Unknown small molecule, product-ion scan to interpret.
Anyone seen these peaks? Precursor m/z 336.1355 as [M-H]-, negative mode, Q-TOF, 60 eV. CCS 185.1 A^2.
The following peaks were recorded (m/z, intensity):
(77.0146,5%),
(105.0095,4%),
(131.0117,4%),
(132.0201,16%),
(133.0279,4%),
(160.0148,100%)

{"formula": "C19H19N3O3", "smiles": "COc1ncc(NC(=O)C2(c3ccccc3)CCOCC2)cc1C#N"}
